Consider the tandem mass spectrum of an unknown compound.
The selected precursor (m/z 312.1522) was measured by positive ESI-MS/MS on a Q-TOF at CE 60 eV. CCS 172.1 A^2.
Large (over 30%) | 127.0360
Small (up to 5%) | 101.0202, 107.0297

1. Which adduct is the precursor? [M+H]+
2. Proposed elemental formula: C15H19F2N3O2
3. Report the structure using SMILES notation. CCC(NCc1noc(CCOC)n1)c1ccc(F)cc1F
